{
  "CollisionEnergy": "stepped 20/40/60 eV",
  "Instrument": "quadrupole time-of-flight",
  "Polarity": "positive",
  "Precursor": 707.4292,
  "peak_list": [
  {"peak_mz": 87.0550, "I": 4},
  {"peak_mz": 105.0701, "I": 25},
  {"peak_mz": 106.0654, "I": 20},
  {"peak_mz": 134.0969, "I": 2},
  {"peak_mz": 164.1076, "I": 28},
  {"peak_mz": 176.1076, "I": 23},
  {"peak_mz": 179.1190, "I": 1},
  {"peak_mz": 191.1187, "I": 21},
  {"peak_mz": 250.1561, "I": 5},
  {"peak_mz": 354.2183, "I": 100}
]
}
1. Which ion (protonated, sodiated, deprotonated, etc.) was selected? [2M+H]+
2. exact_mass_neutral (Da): 353.2103
3. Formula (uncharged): C21H27N3O2
4. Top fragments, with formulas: 354.2183 C21H28N3O2+; 164.1076 C10H14NO+; 105.0701 C8H9+
5. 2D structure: CC(C)C(=O)Nc1ccc(CNC(=O)N(C)C(C)c2ccccc2)cc1
